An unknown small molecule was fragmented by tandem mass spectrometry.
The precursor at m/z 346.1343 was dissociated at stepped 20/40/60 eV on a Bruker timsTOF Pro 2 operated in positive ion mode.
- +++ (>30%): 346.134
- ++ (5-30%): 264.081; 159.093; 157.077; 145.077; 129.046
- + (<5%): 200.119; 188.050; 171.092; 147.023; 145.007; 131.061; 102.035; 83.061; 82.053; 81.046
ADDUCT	[M+H]+
NEUTRAL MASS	345.1259
PRECURSOR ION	C16H20N5O2S+
FRAGMENTS	159.093 C10H11N2+; 157.077 C10H9N2+; 145.077 C9H9N2+
FORMULA	C16H19N5O2S
RDBE	10
GROUPS	aniline nitrogen; nitrile; sulfonamide; benzene ring; imidazole
SMILES	Cn1cnc(S(=O)(=O)N2CCCN(c3ccc(C#N)cc3)CC2)c1
